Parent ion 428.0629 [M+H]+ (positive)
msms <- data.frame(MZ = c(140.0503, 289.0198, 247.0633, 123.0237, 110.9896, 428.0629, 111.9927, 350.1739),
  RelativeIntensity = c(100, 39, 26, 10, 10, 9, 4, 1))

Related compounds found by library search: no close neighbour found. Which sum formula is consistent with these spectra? C21H15ClFN3O2S. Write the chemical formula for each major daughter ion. 289.0198 C14H10ClN2OS+; 247.0633 C13H12ClN2O+; 140.0503 C7H7FNO+; 123.0237 C7H4FO+. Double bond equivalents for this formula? 15. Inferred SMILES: O=C(Nc1ccc(NC(=S)NC(=O)c2ccccc2F)cc1)c1cccc(Cl)c1. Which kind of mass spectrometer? Orbitrap ID-X. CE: NCE 20%.
